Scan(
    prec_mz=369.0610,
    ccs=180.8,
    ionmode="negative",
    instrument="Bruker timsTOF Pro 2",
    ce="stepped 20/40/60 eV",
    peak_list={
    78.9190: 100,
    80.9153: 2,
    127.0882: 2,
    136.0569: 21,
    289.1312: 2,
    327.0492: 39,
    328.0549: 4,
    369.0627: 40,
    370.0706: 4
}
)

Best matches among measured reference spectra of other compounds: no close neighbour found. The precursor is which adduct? [M-H]-. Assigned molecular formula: C16H20BrFN2O2. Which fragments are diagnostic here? 78.9190 = bromide. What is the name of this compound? 1-acetyl-N-[2-(3-bromo-4-fluorophenyl)ethyl]piperidine-3-carboxamide. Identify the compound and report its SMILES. CC(=O)N1CCCC(C(=O)NCCc2ccc(F)c(Br)c2)C1.
